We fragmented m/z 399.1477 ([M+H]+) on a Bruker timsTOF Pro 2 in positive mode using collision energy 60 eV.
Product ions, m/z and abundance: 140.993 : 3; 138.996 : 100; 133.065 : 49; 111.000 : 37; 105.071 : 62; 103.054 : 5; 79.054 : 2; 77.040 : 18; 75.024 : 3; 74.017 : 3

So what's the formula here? C22H23ClN2O3
Annotate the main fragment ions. 138.996 C7H4ClO+, 133.065 C9H9O+, 111.000 C6H4Cl+, 105.071 C8H9+, 77.040 C6H5+
What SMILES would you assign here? O=C(CC1CCOc2ccccc21)N1CCN(C(=O)c2ccc(Cl)cc2)CC1
